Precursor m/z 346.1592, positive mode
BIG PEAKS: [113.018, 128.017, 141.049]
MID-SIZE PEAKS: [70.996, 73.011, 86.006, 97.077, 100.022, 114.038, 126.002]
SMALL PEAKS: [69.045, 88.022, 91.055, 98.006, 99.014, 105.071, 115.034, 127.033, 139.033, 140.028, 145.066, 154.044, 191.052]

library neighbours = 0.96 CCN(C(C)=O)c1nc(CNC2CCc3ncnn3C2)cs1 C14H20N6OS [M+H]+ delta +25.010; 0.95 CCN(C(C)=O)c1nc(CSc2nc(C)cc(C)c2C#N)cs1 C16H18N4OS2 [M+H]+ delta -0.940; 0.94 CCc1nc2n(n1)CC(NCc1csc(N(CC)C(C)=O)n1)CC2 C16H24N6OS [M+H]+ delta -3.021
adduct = [M+H]+
neutral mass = 345.1511
candidate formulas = C18H20F5N (+1.0 ppm), C10H25ClFN7OS (+1.6 ppm), C18H23N3O2S (+2.4 ppm), C11H23F3N5O2P (-6.4 ppm), C17H22F3NO3 (-9.4 ppm); 58 CHNOPSFCl formulas within 10 ppm
formula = C18H23N3O2S
fragments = 141.049 C6H9N2S+, 126.002 C5H4NOS+, 113.018 C4H5N2S+, 100.022 C4H6NS+, 86.006 C3H4NS+
smiles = CCN(C(C)=O)c1nc(CN2CCOc3ccc(C)cc3C2)cs1
instrument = Bruker timsTOF Pro 2
collision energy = 60 eV
ccs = 180.1
